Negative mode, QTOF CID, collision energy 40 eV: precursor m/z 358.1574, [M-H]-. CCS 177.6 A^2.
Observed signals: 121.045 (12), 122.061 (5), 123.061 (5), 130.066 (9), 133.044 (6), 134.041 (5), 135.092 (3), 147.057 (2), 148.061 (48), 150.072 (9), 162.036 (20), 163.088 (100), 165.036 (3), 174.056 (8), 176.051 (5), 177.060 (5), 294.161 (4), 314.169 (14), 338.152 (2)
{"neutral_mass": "359.1645", "precursor_ion": "C19H21FN3O3-", "fragments": "314.169 C18H21FN3O-, 163.088 C9H11N2O-, 162.036 C9H5FNO-", "formula": "C19H22FN3O3", "rdbe": "10", "groups": "carboxylic acid; amide; benzene ring; pyrazole; aryl fluoride", "smiles": "Cc1nn(C)c(C)c1C(C)C(=O)N1CCc2c(F)ccc(C(=O)O)c2C1"}
